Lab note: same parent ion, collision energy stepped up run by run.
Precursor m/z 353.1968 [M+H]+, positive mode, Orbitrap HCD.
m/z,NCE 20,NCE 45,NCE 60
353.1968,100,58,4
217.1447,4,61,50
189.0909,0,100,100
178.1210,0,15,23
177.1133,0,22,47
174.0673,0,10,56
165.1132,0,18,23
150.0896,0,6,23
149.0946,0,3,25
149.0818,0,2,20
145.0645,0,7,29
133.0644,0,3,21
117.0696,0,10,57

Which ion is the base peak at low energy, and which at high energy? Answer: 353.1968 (C20H25N4O2+) and 189.0909 (C12H13O2+), respectively.
FRAGMENTS: 217.1447 C12H17N4+, 189.0909 C12H13O2+, 178.1210 C9H14N4+, 177.1133 C9H13N4+, 165.1132 C8H13N4+, 150.0896 C7H10N4+, 149.0946 C8H11N3+, 149.0818 C7H9N4+
FORMULA: C20H24N4O2
SMILES: c1nc(N2CCCC2)cc(N2CCCC2c2ccc3c(c2)OCCO3)n1
